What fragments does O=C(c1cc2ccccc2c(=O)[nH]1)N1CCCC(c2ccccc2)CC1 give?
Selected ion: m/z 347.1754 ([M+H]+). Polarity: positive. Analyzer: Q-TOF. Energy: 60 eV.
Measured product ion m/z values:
144.0448 999 C9H6NO+
89.0386 714 C7H5+
117.0340 152
162.0560 42
CCS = 183.8
